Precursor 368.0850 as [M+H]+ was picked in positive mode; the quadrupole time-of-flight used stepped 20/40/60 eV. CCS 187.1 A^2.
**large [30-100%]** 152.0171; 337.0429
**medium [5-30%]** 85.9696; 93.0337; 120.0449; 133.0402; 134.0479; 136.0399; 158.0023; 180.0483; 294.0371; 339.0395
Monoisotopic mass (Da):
367.0773
What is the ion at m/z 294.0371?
C12H12N3O2S2+
Neutral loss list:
CH5N (methylamine) to 337.0429
Give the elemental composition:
C14H17N5O3S2
What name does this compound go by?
1-[2-({5-[(2-ethoxyphenyl)amino]-1,3,4-thiadiazol-2-yl}sulfanyl)acetyl]-3-methylurea
Best-matching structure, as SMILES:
S(CC(=O)NC(=O)NC)c1nnc(Nc2ccccc2OCC)s1
